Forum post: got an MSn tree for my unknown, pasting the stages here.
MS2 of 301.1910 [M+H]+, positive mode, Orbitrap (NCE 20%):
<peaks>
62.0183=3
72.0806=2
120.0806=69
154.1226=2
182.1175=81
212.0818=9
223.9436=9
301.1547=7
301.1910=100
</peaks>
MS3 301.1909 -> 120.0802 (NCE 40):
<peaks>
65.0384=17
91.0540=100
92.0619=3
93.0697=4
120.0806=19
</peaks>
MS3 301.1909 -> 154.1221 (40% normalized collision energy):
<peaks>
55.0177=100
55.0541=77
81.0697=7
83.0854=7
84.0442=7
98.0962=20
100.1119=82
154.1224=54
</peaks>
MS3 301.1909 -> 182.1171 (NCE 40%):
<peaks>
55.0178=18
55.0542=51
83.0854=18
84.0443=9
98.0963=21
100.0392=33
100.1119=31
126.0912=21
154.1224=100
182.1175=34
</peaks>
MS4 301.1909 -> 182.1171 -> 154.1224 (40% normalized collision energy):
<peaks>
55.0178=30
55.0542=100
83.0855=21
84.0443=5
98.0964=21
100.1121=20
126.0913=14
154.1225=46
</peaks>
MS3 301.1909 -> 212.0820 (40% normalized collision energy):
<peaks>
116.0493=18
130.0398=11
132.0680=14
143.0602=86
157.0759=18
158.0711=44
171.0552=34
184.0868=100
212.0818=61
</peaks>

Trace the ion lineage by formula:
C18H25N2O2+ -(C10H15NO2)-> C8H10N+
C18H25N2O2+ -(C9H9NO)-> C9H16NO+
C18H25N2O2+ -(C8H9N)-> C10H16NO2+ -(CO)-> C9H16NO+
FORMULA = C18H24N2O2
SMILES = Cc1ccccc1N1CC(C(=O)N2CCCCCC2)CC1=O
